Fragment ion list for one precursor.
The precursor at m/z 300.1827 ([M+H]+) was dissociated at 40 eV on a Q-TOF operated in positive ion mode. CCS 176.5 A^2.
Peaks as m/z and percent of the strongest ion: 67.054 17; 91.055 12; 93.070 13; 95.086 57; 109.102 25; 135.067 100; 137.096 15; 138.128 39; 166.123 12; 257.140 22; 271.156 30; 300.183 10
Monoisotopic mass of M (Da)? 299.1746. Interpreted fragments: 271.156 C15H19N4O+; 257.140 C14H17N4O+; 138.128 C9H16N+; 135.067 C6H7N4+; 109.102 C8H13+; 95.086 C7H11+; 93.070 C7H9+; 67.054 C5H7+. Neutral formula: C16H21N5O. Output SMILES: Cc1cncnc1-c1noc(C2CNCC23CCCCC3)n1.
